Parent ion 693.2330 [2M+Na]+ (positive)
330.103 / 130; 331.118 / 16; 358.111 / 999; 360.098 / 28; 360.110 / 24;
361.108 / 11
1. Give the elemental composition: C15H18FN5OS
2. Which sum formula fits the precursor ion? C30H36F2N10NaO2S2+
3. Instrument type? Bruker timsTOF Pro 2
4. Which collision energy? 40 eV
5. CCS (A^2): 258.1
